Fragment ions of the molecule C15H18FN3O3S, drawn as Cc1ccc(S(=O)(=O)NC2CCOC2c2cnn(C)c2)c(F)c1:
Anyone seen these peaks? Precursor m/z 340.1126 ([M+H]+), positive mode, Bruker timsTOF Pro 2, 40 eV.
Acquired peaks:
strong (>30%): 84.045 95.061 109.045 125.040 136.087 157.012 167.106 173.007
medium (5-30%): 96.068 107.061 111.055 119.061 120.068 121.076 123.056 148.088
